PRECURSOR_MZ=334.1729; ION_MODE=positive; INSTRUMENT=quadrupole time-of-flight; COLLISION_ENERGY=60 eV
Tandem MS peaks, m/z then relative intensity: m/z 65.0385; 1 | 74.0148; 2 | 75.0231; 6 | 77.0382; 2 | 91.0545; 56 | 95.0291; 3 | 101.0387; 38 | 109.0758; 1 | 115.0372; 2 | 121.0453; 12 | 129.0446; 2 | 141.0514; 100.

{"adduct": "[M+H]+", "formula": "C18H21F2N3O", "name": "6-(1-{[3-(difluoromethyl)phenyl]methyl}-3,5-dimethyl-1H-pyrazol-4-yl)piperidin-2-one", "smiles": "c1(Cn2nc(C)c(C3CCCC(=O)N3)c2C)cccc(C(F)F)c1"}
